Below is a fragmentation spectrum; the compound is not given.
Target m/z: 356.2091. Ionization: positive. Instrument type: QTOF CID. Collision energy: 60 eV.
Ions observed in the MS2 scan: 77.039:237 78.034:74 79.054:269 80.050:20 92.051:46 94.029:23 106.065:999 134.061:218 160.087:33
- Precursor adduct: [M+H]+
- Identify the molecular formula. C19H25N5O2
- Annotation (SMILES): COCc1n[nH]c(C2CN(C(=O)c3cccn3C3CC3)CC2C2CC2)n1
